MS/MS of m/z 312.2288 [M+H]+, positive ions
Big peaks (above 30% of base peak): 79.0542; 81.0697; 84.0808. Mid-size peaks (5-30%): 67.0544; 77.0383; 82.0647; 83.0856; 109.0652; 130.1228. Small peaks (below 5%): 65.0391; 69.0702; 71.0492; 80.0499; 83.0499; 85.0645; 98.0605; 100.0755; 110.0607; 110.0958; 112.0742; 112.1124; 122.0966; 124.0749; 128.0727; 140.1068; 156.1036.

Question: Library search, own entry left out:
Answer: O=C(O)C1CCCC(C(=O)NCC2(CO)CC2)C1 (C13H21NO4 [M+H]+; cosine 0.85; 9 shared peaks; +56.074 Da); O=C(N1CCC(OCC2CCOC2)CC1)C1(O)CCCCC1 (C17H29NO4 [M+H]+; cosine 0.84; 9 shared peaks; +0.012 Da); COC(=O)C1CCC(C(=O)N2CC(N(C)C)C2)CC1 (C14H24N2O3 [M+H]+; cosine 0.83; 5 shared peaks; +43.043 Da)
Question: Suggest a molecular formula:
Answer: C16H29N3O3
Question: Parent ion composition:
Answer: C16H30N3O3+
Question: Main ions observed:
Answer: 130.1228 C7H16NO+; 109.0652 C7H9O+; 84.0808 C5H10N+; 83.0856 C6H11+; 82.0647 C5H8N+; 81.0697 C6H9+; 79.0542 C6H7+; 77.0383 C6H5+
Question: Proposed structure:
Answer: C1CC(COCC)CN1C(=O)NC1CCCCC1C(=O)NC
Question: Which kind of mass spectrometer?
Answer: Bruker timsTOF Pro 2
Question: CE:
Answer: 60 eV
Question: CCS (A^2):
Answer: 177.2
